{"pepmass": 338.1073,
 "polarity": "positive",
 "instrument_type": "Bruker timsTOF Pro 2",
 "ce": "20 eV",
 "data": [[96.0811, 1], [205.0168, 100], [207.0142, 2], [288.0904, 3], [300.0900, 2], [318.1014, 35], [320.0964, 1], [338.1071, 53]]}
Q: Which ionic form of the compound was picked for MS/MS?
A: [M+H]+
Q: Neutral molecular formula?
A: C16H17ClFN3O2
Q: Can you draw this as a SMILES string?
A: O=C(c1cnn(-c2ccc(Cl)cc2)c1)N1CCCC(F)(CO)C1
Q: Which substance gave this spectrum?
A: {1-[1-(4-chlorophenyl)-1H-pyrazole-4-carbonyl]-3-fluoropiperidin-3-yl}methanol
